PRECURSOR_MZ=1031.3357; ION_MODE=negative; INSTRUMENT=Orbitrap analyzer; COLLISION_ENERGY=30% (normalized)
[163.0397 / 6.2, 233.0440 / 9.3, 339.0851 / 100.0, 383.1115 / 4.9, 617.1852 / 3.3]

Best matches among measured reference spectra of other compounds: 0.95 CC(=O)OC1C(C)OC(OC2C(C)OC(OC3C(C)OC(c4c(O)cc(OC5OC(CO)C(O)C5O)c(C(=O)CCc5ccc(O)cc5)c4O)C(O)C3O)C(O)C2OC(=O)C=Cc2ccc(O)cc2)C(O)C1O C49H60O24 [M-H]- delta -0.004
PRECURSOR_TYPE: [M-H]-
Formula: C49H60O24
Any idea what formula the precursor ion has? C49H59O24-
Class-specific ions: 163.0397 = coumarate
Output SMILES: CC(=O)OC1C(OC2C(C)OC(Oc3cc(O)c(C4OCC(O)C(O)C4OC4OC(C)C(O)C(O)C4O)c(O)c3C(=O)CCc3ccc(O)cc3)C(OC(=O)C=Cc3ccc(O)cc3)C2O)OC(C)C(O)C1O
